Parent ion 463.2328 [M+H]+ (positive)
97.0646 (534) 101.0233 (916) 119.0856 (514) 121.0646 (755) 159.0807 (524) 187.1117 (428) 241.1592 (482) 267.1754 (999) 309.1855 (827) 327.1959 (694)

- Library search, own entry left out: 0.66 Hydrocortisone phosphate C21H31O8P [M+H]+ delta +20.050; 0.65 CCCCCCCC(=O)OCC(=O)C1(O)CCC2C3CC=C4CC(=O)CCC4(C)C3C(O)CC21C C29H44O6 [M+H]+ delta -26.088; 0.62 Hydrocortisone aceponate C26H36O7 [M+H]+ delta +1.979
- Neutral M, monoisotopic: 462.2254
- From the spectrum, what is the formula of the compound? C25H34O8
- Which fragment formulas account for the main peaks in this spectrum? 309.1855 C21H25O2+; 267.1754 C19H23O+; 101.0233 C4H5O3+
- Compound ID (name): hydrocortisone hemisuccinate
- Output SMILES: CC12CCC(=O)C=C1CCC1C2C(O)CC2(C)C1CCC2(O)C(=O)COC(=O)CCC(=O)O
- MS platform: Orbitrap ID-X
- CE: NCE 30%
